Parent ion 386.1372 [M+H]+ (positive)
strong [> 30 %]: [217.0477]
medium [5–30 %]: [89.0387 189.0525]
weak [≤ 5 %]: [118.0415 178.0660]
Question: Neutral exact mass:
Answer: 385.1290
Question: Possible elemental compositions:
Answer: C22H18F3NO2 (+2.5 ppm), C9H23ClF3N7O2S (+6.4 ppm), C21H20FNO5 (-6.8 ppm), C17H16F5N5 (-6.9 ppm), C15H24N5O3PS (-9.9 ppm); 117 CHNOPSFCl formulas within 10 ppm
Question: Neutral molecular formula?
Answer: C22H18F3NO2
Question: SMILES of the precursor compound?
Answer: O=C(Nc1ccccc1-c1ccccc1)c1ccc(COCC(F)(F)F)cc1
Question: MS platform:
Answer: Bruker timsTOF Pro 2
Question: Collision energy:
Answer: 40 eV
Question: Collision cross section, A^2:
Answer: 191.5
